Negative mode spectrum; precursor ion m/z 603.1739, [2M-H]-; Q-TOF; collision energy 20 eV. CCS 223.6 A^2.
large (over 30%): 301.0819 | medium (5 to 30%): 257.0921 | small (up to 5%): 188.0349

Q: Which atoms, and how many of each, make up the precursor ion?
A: C30H27N4O10-
Q: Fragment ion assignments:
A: 301.0819 C15H13N2O5-; 257.0921 C14H13N2O3-
Q: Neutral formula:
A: C15H14N2O5
Q: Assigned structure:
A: O=C(O)C1COCCN1C(=O)c1coc(-c2ccccc2)n1
